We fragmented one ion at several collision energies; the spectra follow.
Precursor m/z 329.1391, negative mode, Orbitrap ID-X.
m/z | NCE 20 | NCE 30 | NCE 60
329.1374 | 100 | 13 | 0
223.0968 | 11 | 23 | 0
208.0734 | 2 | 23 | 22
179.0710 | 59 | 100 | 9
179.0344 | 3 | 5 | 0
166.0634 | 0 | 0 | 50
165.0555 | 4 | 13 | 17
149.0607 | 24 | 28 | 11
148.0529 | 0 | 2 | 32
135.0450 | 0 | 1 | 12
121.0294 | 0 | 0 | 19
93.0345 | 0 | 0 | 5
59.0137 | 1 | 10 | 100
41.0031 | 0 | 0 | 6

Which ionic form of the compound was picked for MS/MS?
[M-H]-
Which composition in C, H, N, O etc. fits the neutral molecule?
C19H22O5
What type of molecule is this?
Methoxyphenols
Anyone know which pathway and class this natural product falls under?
Shikimates and Phenylpropanoids > Diarylheptanoids
Title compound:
3-(4-hydroxy-3-methoxyphenyl)propyl 3-(4-hydroxyphenyl)propanoate
What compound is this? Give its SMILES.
COc1cc(CCCOC(=O)CCc2ccc(O)cc2)ccc1O
